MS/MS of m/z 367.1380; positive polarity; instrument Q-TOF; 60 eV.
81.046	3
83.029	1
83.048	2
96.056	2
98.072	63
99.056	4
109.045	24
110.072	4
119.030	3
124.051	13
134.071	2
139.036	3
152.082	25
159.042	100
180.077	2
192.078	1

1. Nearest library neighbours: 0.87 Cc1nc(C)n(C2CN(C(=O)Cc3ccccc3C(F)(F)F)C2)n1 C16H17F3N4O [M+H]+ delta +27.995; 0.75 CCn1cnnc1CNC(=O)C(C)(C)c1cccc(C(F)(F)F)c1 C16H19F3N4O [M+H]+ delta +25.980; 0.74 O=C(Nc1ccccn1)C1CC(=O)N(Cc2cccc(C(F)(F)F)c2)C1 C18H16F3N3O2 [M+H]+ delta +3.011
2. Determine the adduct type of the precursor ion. [M+H]+
3. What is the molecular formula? C17H17F3N4O2
4. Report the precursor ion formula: C17H18F3N4O2+
5. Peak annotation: 159.042 C8H6F3+; 152.082 C7H10N3O+; 124.051 C5H6N3O+; 109.045 C7H6F+; 98.072 C4H8N3+
6. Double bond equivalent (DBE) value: 10
7. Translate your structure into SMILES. Cn1nccc1NC(=O)C1CC(=O)N(Cc2cccc(C(F)(F)F)c2)C1
